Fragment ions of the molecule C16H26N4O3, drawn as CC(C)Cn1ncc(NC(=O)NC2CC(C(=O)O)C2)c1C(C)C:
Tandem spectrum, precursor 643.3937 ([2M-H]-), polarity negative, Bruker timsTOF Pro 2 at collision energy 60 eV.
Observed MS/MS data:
# HIGH (over 30%)
321.194 [C16H25N4O3-] 140.035 [C6H6NO3-] 114.056 [C5H8NO2-]
# MID (5 to 30%)
180.150 [C10H18N3-]
# LOW (up to 5%)
123.080 97.031 [C5H5O2-]
Collision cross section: 262.6
